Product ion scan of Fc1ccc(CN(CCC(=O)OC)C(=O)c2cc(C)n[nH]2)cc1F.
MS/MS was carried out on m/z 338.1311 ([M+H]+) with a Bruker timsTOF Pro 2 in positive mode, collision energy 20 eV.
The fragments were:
dominant [over 30%] | 127.036 [C7H5F2+],338.131 [C16H18F2N3O3+],264.095 [C13H12F2N3O+]
intermediate [5 to 30%] | 306.106 [C15H14F2N3O2+],235.069 [C12H9F2N2O+],209.089,109.041,178.062
